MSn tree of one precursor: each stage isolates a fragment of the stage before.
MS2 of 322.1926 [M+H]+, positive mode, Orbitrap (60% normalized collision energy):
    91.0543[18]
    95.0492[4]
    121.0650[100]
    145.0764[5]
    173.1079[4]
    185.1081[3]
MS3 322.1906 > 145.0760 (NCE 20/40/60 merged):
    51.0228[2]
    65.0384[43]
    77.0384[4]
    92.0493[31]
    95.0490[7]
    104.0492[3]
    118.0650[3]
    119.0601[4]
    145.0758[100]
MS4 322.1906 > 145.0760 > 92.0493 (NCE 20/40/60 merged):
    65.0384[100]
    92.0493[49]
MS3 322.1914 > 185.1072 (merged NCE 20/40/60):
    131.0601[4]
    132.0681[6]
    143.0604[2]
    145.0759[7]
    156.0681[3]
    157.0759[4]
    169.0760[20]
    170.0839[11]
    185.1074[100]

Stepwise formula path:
C20H24N3O+ -(C11H15NO)-> C9H9N2+ -(C3H3N)-> C6H6N+
C20H24N3O+ -(C8H11NO)-> C12H13N2+
1. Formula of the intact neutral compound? C20H23N3O
2. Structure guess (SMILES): COc1ccc(CN2CCCC(c3nc4ccccc4[nH]3)C2)cc1
